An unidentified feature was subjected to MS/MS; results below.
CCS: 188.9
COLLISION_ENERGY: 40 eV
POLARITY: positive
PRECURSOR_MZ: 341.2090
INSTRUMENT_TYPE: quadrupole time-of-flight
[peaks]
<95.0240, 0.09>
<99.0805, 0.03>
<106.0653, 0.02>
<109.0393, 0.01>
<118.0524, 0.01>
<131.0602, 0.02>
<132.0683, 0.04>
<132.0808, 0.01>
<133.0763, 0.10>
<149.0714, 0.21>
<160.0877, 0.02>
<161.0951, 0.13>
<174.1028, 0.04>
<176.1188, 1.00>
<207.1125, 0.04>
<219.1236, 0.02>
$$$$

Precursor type [M+H]+; M(neutral) = 341.2090 - 1.0073 = 340.2017 Da.
Candidate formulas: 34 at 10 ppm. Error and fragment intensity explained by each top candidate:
C18H24N6O +1.7 ppm, 100%
C15H25FN6O2 -1.7 ppm, 100%
C16H29N4O2P -3.2 ppm, 100%
C17H28N2O5 +5.6 ppm, 99%
C15H28N6OS -8.3 ppm, 100%
Fragment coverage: C18H24N6O equals C15H25FN6O2. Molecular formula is C18H24N6O (+1.7 ppm, RDBE 10).
Observed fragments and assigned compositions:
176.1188 C10H14N3+, loss of C8H11N3O
174.1028 C10H12N3+, loss of C8H13N3O
149.0714 C8H9N2O+, loss of C10H16N4
133.0763 C8H9N2+, loss of C10H16N4O
95.0240 C4H3N2O+, loss of C14H22N4
Answer: C18H24N6O, CN(C)c1ccc(C2CCCN2C(=O)c2cnn(C3CCC3)c2)nn1
